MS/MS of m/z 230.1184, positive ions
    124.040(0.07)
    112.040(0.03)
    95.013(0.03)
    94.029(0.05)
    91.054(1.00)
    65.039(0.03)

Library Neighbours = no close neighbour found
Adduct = [M+H-H2O]+
Candidate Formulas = C7H17N7OS (+0.6 ppm), C11H18FNO4 (-1.2 ppm), C14H17NO3 (+3.4 ppm); 9 CHNOPSFCl formulas within 10 ppm
Formula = C14H17NO3
Precursor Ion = C14H16NO2+
Diagnostic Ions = 91.054 = benzyl/tropylium
Groups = carboxylic acid; amide; benzene ring
Smiles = O=C(O)C1CC1C(=O)NCCCc1ccccc1
Name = 2-[(3-phenylpropyl)carbamoyl]cyclopropane-1-carboxylic acid
Instrument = Bruker timsTOF Pro 2
Collision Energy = 40 eV
Ccs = 147.8
